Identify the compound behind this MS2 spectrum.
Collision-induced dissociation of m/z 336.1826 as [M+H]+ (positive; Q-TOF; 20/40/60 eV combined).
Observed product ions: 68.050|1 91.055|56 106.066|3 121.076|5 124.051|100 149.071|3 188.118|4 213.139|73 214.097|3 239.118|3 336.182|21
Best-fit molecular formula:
C19H21N5O
Can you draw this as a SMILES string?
C(c1cccc(C)n1)N(Cc1ccccc1)C(=O)c1cnn(C)c1N
What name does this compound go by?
5-amino-N-benzyl-1-methyl-N-[(6-methylpyridin-2-yl)methyl]-1H-pyrazole-4-carboxamide
